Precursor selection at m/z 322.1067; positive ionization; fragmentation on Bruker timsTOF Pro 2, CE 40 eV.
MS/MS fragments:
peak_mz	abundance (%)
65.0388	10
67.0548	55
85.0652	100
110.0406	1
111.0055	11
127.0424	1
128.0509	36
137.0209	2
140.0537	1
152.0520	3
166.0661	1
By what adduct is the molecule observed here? [M+H]+
Precursor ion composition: C14H16F4NO3+
So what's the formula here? C14H15F4NO3
Predicted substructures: amide; benzene ring; trifluoromethyl; aryl fluoride
Structure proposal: O=C(CC(F)(F)F)Nc1cc(F)ccc1OCC1CCCO1
